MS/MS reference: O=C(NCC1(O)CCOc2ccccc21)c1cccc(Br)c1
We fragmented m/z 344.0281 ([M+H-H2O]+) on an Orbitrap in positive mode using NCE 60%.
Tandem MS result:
94.041:68[C6H6O+] 115.054:47[C9H7+] 117.069:148[C9H9+] 145.064:136[C10H9O+] 172.959:319 182.944:999[C7H4BrO+]
